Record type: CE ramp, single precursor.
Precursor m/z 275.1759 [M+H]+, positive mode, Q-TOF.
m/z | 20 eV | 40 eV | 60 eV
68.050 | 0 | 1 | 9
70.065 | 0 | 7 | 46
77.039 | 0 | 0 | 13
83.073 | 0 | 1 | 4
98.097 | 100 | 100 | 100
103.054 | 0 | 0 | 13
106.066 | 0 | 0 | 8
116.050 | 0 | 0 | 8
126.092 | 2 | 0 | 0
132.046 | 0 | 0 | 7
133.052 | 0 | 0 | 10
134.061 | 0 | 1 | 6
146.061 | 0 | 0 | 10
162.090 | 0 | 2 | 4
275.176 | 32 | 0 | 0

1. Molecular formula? C16H22N2O2
2. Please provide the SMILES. CCN(CC(=O)N1CCCc2cccc(O)c21)C1CC1
